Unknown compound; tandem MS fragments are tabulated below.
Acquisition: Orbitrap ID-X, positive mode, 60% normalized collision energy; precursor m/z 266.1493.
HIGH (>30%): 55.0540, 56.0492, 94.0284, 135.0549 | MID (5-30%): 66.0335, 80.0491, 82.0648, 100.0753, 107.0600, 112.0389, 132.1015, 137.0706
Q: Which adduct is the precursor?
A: [M+H]+
Q: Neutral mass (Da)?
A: 265.1426
Q: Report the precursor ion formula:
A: C13H20N3O3+
Q: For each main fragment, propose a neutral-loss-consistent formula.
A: 135.0549 C7H7N2O+; 107.0600 C6H7N2+; 100.0753 C5H10NO+; 94.0284 C5H4NO+; 82.0648 C5H8N+; 80.0491 C5H6N+; 56.0492 C3H6N+; 55.0540 C4H7+
Q: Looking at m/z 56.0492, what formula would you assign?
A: C3H6N+
Q: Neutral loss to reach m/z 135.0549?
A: C6H13NO2
Q: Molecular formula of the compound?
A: C13H19N3O3
Q: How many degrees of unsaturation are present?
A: 6
Q: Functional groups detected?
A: amide, alcohol, methoxy, pyrrolidine, pyrimidine
Q: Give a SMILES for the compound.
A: COC1CC(CO)N(C(=O)c2cnc(C)nc2C)C1
